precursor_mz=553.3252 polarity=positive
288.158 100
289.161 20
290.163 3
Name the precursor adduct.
[2M+Na]+
What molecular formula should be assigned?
C15H23NO3
Main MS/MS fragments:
288.158 C15H23NNaO3+
double_bond_equivalents:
5
Instrument:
Bruker timsTOF Pro 2
Energy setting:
stepped 20/40/60 eV
CCS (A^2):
239.6
